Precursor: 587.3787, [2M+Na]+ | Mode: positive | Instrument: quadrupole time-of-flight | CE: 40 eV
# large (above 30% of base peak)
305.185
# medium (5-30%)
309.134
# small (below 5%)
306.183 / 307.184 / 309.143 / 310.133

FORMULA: C15H26N2O3
